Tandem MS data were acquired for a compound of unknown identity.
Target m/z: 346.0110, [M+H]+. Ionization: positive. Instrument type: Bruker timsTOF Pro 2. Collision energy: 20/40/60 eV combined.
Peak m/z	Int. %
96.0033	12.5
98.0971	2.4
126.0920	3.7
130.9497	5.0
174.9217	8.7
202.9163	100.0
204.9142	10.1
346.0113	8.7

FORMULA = C13H16BrNO3S
SMILES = Cc1cc(C(=O)N2CC(C(=O)O)CCC2C)c(Br)s1
